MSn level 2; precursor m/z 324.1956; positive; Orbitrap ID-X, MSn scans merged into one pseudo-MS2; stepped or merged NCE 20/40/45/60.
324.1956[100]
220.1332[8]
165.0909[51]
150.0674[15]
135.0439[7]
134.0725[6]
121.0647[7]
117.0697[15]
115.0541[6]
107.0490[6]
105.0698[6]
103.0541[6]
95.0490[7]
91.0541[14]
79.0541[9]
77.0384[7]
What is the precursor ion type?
[M+H]+
Mass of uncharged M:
323.1885
Which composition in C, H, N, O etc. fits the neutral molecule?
C21H25NO2
Which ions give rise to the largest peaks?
165.0909 C10H13O2+; 150.0674 C9H10O2+; 117.0697 C9H9+; 91.0541 C7H7+; 79.0541 C6H7+
SMILES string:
COc1cc2c(cc1OC)C1CC(c3ccccc3)CCN1CC2
